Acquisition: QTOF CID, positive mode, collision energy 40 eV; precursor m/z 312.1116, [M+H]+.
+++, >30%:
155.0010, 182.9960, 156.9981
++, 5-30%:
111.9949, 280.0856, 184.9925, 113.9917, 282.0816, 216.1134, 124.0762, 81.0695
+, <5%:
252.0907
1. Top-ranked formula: C14H18ClN3O3
2. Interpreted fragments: 280.0856 C13H15ClN3O2+, 252.0907 C12H15ClN3O+, 216.1134 C12H14N3O+, 182.9960 C7H4ClN2O2+, 155.0010 C6H4ClN2O+, 124.0762 C7H10NO+, 111.9949 C5H3ClN+, 81.0695 C6H9+
3. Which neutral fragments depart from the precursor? CH4O (methanol) to 280.0856
4. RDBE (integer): 7
5. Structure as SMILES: COCC1CCCCN1C(=O)c1ncc(C(N)=O)cc1Cl
